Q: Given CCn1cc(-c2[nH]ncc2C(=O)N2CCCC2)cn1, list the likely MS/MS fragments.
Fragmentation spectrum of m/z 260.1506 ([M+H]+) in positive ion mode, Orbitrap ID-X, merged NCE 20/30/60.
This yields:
mass	Abund
260.151	56
189.077	100
162.066	10
161.046	46
134.071	7
134.035	12
106.040	5
72.081	19
